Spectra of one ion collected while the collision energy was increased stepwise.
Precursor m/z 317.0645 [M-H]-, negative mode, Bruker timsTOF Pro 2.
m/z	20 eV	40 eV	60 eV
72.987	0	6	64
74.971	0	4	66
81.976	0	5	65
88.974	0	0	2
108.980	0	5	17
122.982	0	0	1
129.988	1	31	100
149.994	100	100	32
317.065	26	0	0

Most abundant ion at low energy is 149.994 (C3H2F2N3S-); at high energy it is 129.988 (C3HFN3S-).
FRAGMENTS: 149.994 C3H2F2N3S-, 129.988 C3HFN3S-
FORMULA: C10H12F2N6O2S
NAME: 1-[5-(difluoromethyl)-1,3,4-thiadiazol-2-yl]-3-[2-(3-methyl-1,2,4-oxadiazol-5-yl)propan-2-yl]urea
SMILES: Cc1noc(C(C)(C)NC(=O)Nc2nnc(C(F)F)s2)n1
